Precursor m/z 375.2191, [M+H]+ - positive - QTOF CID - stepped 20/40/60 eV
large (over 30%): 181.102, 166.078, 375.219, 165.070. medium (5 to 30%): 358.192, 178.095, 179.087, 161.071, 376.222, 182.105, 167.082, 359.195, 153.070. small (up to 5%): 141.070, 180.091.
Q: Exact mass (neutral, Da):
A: 374.2107
Q: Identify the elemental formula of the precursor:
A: C23H27N4O+
Q: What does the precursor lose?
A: H3N (ammonia) to 358.192
Q: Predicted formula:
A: C23H26N4O
Q: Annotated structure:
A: Cc1ccccc1-c1ccccc1CNCC1CCn2ncc(C(N)=O)c2C1
